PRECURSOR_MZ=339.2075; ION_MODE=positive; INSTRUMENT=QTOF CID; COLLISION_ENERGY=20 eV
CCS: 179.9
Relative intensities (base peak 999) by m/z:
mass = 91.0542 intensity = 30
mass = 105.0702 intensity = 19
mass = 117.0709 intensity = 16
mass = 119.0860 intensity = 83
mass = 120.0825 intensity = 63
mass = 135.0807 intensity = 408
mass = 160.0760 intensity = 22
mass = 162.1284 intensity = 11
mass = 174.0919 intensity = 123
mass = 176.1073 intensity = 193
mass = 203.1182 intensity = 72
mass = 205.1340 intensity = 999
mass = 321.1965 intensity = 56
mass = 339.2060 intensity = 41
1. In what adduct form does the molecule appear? [M+H]+
2. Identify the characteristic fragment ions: 91.0542 = benzyl/tropylium
3. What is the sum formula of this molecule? C21H26N2O2
4. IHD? 10
5. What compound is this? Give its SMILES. CC(NCC1CC(=O)N(C)C1c1ccccc1)c1cccc(CO)c1
